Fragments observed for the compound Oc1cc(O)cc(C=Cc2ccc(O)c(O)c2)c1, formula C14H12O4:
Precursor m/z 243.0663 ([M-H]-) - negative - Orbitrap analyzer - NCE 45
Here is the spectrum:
strong (>30%): 159.0447 201.0552
medium (5-30%): 173.0603 175.0761 243.0654 135.0448 41.0029 199.0760 172.0526 183.0447
weak (<5%): 161.0240 157.0656 133.0292 197.0601 158.0369 131.0499 143.0500 225.0552 145.0656 198.0677
